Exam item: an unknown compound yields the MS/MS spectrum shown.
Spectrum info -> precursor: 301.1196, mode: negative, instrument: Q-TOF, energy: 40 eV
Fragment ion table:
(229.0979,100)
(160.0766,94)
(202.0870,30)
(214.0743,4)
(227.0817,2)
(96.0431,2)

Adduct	[M-H]-
Formula	C16H18N2O4
Smiles	O=C(NC1(C(=O)O)CCC1)c1ccc(N2CCCC2=O)cc1
Name	1-[4-(2-oxopyrrolidin-1-yl)benzamido]cyclobutane-1-carboxylic acid
